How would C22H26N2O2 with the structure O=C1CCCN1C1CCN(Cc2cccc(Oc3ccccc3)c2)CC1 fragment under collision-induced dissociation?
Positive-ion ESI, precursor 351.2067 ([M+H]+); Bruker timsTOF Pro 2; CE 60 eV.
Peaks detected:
30-100%: 153.070 [C12H9+]	154.078 [C12H10+]	155.086 [C12H11+]	165.071 [C13H9+]	168.058 [C12H8O+]	182.073 [C13H10O+]	183.081 [C13H11O+]
5-30%: 77.039 [C6H5+]	82.066 [C5H8N+]	115.055 [C9H7+]	127.055 [C10H7+]	128.062 [C10H8+]	129.070 [C10H9+]	152.062 [C12H8+]	181.065 [C13H9O+]
0-5%: 89.039 [C7H5+]	124.076 [C7H10NO+]	139.055 [C11H7+]	140.061 [C11H8+]	141.071 [C11H9+]
